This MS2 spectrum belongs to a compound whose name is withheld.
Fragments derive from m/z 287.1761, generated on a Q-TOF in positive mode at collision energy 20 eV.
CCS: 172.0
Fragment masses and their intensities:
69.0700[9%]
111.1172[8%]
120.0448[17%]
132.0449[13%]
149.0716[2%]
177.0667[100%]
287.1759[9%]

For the [M+H]+ case the neutral comes to 287.1761 - 1.0073 = 286.1688 Da.
Candidates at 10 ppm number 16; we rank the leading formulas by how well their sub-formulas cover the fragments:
C17H22N2O2 +2.4 ppm, 100%
C8H24FN6O2P +2.0 ppm, 78%
C10H19FN8O +7.8 ppm, 24%
C10H22N8S 0.0 ppm, 11%
C15H27O3P -3.3 ppm, 11%
Fragment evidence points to C17H22N2O2; deviation +2.4 ppm, 8 rings plus double bonds.
Here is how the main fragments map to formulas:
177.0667 C9H9N2O2+, loss of C8H14
132.0449 C8H6NO+, loss of C9H17NO
120.0448 C7H6NO+, loss of C10H17NO
111.1172 C8H15+, loss of C9H8N2O2
69.0700 C5H9+, loss of C12H14N2O2
Substructures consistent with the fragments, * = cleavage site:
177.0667 *NC(=O)COc1ccccc1C#N
132.0449 *COc1ccccc1C#N
120.0448 *Oc1ccccc1C#N
111.1172 *C1CCCCCCC1
Best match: C(Oc1ccccc1C#N)C(=O)NC1CCCCCCC1 [C17H22N2O2]
